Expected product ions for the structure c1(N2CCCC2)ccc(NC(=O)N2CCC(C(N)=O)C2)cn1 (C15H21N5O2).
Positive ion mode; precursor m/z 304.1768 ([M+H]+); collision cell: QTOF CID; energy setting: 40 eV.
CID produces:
148.0511 | 231; 188.0824 | 180; 190.0981 | 999
Collision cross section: 177.4
